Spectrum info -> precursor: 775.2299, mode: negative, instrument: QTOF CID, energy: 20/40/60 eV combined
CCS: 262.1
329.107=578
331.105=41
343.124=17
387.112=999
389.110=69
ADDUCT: [2M-H]-
FORMULA: C20H21ClN2O4
FRAGMENTS: 387.112 C20H20ClN2O4-
